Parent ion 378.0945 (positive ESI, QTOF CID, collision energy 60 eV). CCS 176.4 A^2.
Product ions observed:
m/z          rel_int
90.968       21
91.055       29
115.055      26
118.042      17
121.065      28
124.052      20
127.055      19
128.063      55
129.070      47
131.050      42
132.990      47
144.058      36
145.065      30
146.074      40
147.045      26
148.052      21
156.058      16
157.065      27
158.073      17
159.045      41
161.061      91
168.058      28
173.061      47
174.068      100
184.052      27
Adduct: [M+H]+
Neutral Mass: 377.0868
Candidate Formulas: C17H19N3O3S2 (+1.2 ppm), C19H20ClNO3S (+5.3 ppm), C12H25FNO5PS2 (-6.2 ppm); 134 CHNOPSFCl formulas within 10 ppm
Formula: C17H19N3O3S2
Precursor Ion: C17H20N3O3S2+
Groups: amide, methoxy, thioether, benzene ring
Smiles: COc1ccc2c(c1)C1(CCO2)CC1C(=O)NCc1nnc(SC)s1
